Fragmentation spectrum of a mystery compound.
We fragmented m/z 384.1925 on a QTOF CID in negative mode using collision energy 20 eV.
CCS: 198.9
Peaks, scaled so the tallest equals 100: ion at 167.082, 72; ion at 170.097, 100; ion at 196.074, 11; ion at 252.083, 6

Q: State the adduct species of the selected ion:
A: [M+HCOO]-
Q: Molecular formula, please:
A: C20H25N3O2
Q: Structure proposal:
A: Cc1nc2ccccc2c(C)c1CC(=O)N(CC(N)=O)C1CCCC1
